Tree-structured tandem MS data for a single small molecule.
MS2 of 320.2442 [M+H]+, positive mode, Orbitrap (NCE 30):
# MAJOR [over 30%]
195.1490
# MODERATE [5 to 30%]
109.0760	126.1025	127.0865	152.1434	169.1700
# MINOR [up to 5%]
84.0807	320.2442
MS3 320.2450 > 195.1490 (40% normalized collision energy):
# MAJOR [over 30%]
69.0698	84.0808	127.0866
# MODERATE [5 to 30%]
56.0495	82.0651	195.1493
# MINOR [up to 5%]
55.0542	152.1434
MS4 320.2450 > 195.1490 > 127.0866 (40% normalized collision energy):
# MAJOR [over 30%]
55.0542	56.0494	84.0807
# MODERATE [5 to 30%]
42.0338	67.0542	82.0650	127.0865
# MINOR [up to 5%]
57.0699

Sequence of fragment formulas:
C17H30N5O+ -(C6H11N3)-> C11H19N2O+ -(C5H8)-> C6H11N2O+
Formula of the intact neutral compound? C17H29N5O. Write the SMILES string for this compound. CCc1cc(CNC(=O)NC2CCN(C3CCCC3)CC2)[nH]n1.
